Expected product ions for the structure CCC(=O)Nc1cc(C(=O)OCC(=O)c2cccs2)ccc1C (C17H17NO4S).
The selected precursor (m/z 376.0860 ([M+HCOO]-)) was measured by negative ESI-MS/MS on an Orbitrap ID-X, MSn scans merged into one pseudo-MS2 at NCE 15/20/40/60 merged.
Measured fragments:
302.0852 [100] <C16H16NO3S->, 330.0800 [32] <C17H16NO4S->, 162.0923 [29] <C10H12NO->, 141.0015 [15] <C6H5O2S->, 161.0845 [12] <C10H11NO->, 106.0662 [8] <C7H8N->, 82.9960 [5] <C4H3S->, 146.0610 [5] <C9H8NO->, 268.0976 [5], 143.0740 [5] <C10H9N->, 60.9752 [4], 105.0584 [4] <C7H7N->
